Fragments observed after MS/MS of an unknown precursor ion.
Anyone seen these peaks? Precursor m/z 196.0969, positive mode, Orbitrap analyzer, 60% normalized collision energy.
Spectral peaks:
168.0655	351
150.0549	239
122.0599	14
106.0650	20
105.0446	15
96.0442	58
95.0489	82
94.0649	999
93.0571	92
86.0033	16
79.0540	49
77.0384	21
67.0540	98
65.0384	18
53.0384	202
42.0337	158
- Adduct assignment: [M+H]+
- Candidate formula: C10H13NO3
- Translate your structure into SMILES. CCn1c(C)cc(C)c(C(=O)O)c1=O
